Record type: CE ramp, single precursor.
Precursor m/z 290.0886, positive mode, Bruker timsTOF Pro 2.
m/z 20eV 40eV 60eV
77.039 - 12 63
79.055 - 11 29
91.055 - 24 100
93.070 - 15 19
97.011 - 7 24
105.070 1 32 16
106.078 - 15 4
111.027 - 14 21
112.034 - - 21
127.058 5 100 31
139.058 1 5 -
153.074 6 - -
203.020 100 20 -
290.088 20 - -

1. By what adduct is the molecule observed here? [M+H]+
2. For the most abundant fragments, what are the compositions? 203.020 C8H11O2S2+, 127.058 C7H11S+
3. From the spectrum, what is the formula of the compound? C12H19NO3S2
4. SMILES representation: CC1(O)CN(S(=O)(=O)c2ccc(C(C)(C)C)s2)C1
5. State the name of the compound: 1-[(5-tert-butylthiophen-2-yl)sulfonyl]-3-methylazetidin-3-ol
